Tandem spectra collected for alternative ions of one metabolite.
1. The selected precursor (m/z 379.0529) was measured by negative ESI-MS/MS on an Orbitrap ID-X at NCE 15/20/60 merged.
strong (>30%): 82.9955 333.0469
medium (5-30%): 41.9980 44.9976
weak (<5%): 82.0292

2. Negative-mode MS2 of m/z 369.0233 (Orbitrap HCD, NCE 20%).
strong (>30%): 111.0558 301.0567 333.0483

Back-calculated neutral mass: 334.0547 from 379.0529 as [M+HCOO]-; 334.0539 from 369.0233 as [M+Cl]-.
Question: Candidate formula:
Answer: C16H15ClN2O2S
Question: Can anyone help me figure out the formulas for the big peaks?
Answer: from the [M+HCOO]- precursor, 333.0469 C16H14ClN2O2S-; 82.9955 C4H3S-; 82.0292 C4H4NO-; 41.9980 CNO-
Question: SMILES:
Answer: O=C(NCC1CC(=O)N(c2ccc(Cl)cc2)C1)c1cccs1
